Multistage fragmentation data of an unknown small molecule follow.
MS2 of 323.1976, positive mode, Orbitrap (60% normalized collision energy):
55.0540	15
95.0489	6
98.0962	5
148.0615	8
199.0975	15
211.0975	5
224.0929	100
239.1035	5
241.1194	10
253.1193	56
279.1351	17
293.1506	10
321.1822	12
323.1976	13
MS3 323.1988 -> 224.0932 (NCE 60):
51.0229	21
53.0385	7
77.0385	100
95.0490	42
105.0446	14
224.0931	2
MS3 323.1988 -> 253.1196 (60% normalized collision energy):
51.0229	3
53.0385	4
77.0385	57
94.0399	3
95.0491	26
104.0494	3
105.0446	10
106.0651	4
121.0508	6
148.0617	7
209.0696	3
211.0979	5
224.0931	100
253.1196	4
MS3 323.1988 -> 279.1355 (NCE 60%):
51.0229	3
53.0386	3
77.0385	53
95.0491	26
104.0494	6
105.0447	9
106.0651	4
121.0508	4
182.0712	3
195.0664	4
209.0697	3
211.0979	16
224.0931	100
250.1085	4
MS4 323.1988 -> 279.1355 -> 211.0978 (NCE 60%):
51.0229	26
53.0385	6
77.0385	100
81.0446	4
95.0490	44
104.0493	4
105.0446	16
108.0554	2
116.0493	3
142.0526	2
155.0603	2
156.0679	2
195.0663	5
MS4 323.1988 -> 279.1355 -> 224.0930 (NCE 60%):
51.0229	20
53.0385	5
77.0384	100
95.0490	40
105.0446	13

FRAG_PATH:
C18H23N6+ -(C6H13N)-> C12H10N5+
C18H23N6+ -(C5H10)-> C13H13N6+
C18H23N6+ -(C3H8)-> C15H15N6+ -(C3H4N2)-> C12H11N4+
C18H23N6+ -(C3H8)-> C15H15N6+ -(C3H5N)-> C12H10N5+
ADDUCT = [M+H]+
FORMULA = C18H22N6
SMILES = CC1CCN(c2nc(Nc3ccccc3)c3cnn(C)c3n2)CC1
